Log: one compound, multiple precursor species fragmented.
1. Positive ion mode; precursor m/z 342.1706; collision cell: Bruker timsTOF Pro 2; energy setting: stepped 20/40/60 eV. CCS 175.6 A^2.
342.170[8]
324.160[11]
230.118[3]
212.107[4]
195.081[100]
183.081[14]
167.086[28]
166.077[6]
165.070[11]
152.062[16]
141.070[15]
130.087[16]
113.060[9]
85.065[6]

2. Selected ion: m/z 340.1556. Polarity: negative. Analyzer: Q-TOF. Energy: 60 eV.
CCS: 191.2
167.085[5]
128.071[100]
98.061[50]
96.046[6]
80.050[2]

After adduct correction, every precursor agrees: 341.1633 from 342.1706 as [M+H]+; 341.1629 from 340.1556 as [M-H]-.
formula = C20H23NO4
fragments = from the [M-H]- precursor, 167.085 C13H11-; 128.071 C6H10NO2-; 98.061 C5H8NO-; 96.046 C5H6NO-
name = 2-[(naphthalen-2-yl)methyl]-3-[(oxan-3-yl)formamido]propanoic acid
smiles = O=C(O)C(CNC(=O)C1CCCOC1)Cc1ccc2ccccc2c1
